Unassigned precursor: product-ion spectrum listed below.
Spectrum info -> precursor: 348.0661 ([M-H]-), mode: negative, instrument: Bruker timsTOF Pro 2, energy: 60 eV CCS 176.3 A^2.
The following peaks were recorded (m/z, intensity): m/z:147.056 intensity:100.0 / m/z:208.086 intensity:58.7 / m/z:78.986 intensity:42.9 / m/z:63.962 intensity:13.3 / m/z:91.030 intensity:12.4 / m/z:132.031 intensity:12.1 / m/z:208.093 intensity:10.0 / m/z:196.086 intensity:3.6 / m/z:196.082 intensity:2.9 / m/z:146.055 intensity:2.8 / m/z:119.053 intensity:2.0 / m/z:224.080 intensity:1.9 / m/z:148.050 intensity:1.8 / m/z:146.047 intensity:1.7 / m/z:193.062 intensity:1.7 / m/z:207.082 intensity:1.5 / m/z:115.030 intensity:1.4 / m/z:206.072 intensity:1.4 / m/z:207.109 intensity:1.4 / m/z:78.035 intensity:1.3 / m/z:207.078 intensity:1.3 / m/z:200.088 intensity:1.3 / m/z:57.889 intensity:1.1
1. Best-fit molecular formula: C15H15N3O5S
2. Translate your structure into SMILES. c1ccc(C(=O)Nc2cc(C)ccc2NS(C)(=O)=O)nc1C(=O)O
3. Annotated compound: 6-[(2-methanesulfonamido-5-methylphenyl)carbamoyl]pyridine-2-carboxylic acid
